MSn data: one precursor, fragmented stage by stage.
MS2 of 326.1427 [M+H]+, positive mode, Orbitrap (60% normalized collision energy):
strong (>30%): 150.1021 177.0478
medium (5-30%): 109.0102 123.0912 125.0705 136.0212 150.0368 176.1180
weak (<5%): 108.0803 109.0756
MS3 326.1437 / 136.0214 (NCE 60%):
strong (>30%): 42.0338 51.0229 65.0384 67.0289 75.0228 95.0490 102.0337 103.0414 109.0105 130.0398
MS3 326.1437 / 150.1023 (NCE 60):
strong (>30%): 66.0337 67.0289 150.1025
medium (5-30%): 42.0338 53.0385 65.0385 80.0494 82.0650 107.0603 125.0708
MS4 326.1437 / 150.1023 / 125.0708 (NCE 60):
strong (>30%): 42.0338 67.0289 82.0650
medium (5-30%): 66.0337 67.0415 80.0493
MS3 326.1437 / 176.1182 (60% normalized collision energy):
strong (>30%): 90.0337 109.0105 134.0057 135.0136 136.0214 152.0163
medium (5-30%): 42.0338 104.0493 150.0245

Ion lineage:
C17H20N5S+, minus C10H14N4 gives C7H6NS+
C17H20N5S+, minus C9H8N2S gives C8H12N3+
C17H20N5S+, minus C7H6N2S gives C10H14N3+
Formula	C17H19N5S
Smiles	Cc1cc(C)nc(N2CCN(c3nsc4ccccc34)CC2)n1
